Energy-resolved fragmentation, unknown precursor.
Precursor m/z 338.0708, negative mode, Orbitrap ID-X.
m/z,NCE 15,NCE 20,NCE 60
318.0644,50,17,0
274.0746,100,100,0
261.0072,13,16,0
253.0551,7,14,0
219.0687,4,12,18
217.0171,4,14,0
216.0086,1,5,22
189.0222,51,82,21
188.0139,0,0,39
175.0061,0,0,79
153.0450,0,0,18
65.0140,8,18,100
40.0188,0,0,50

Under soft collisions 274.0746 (C14H13ClN3O-) leads; under hard collisions 65.0140 (C3HN2-) leads.
Q: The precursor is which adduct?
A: [M-H]-
Q: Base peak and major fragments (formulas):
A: 318.0644 C15H13ClN3O3-, 274.0746 C14H13ClN3O-, 261.0072 C12H6ClN2O3-, 65.0140 C3HN2-
Q: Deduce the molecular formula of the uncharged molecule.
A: C15H15ClFN3O3
Q: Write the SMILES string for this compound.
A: CCCN(Cc1c(F)cccc1Cl)C(=O)c1cc(C(=O)O)[nH]n1
